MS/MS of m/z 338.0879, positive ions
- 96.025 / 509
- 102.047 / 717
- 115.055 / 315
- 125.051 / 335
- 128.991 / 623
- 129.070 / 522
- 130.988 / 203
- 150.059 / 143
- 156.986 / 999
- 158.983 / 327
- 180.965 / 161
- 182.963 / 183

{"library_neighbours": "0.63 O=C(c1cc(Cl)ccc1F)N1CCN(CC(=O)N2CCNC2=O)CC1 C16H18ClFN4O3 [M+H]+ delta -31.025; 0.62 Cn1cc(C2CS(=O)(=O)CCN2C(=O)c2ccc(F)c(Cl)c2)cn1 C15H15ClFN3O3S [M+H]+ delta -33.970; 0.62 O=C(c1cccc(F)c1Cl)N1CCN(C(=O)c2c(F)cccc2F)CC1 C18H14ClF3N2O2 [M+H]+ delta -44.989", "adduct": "[M+H]+", "neutral_mass": "337.0793", "candidate_formulas": "C12H16FNO9 (-0.8 ppm), C16H17ClFN3S (-2.8 ppm), C16H14ClF2N3O (+3.8 ppm), C11H14F3N5O2S (-4.2 ppm); 81 CHNOPSFCl formulas within 10 ppm", "formula": "C16H14ClF2N3O", "fragments": "156.986 C7H3ClFO+; 150.059 C8H7FN2+; 128.991 C6H3ClF+; 125.051 C6H6FN2+; 96.025 C5H3FN+", "smiles": "C1C(NC(=O)c2c(F)cccc2Cl)CCN1c1ncccc1F", "instrument": "Bruker timsTOF Pro 2", "collision_energy": "60 eV", "ccs": "169.8"}
